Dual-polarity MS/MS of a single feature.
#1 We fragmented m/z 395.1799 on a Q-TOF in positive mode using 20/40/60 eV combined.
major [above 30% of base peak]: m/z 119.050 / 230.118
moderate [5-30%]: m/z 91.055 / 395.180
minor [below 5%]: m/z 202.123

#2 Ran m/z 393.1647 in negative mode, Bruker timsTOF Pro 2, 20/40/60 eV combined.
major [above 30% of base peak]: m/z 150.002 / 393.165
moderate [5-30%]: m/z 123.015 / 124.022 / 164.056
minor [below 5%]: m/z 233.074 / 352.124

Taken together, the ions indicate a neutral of 394.1726 from 395.1799 as [M+H]+; 394.1720 from 393.1647 as [M-H]-.
{"formula": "C23H26N2O2S", "fragments": "from the [M-H]- precursor, 352.124 C20H20N2O2S-, 164.056 C9H10NS-, 150.002 C7H4NOS-, 124.022 C6H6NS-, 123.015 C6H5NS-", "smiles": "C=CCSc1ccccc1NC(=O)C1CCCN(C(=O)c2ccc(C)cc2)C1", "name": "1-(4-methylbenzoyl)-N-[2-(prop-2-en-1-ylsulfanyl)phenyl]piperidine-3-carboxamide"}
